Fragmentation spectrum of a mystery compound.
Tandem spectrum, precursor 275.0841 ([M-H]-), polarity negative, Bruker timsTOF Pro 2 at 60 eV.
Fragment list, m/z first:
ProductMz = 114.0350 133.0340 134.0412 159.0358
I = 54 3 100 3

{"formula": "C14H13FN2O3", "smiles": "O=C(O)C1CCN(C(=O)c2cc3cc(F)ccc3[nH]2)C1", "name": "1-(5-fluoro-1H-indole-2-carbonyl)pyrrolidine-3-carboxylic acid"}
